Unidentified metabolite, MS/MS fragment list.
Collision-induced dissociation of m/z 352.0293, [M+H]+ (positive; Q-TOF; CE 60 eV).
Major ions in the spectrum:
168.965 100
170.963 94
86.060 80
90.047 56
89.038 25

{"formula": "C14H14BrN3O3", "smiles": "O=C(Cc1ccccc1Br)N1CCOCC1c1ncon1"}
